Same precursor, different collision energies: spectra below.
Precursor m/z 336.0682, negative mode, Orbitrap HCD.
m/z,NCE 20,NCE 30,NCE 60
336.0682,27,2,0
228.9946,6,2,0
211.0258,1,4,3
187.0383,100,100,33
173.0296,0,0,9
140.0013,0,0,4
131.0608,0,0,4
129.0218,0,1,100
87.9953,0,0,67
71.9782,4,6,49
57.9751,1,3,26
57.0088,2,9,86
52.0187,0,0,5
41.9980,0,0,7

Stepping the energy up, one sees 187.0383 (C6H8ClN4O-) lose its lead to 129.0218 (C5H6ClN2-).
adduct	[M-H]-
formula	C14H16ClN5OS
smiles	Cc1nn(C)c(C(=O)NNC(=S)NCc2ccccc2)c1Cl
